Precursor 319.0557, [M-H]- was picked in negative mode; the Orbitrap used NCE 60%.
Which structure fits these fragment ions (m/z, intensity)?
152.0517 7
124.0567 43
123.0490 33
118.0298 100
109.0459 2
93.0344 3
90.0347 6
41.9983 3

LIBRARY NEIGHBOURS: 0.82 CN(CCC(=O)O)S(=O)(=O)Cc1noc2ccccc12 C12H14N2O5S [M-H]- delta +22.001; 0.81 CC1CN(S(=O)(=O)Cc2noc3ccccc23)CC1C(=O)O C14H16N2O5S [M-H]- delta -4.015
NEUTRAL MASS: 320.0631
FORMULA: C15H13FN2O3S
FRAGMENTS: 124.0567 C7H7FN-; 118.0298 C7H4NO-; 90.0347 C6H4N-
SMILES: Cc1ccc(NS(=O)(=O)Cc2noc3ccccc23)cc1F
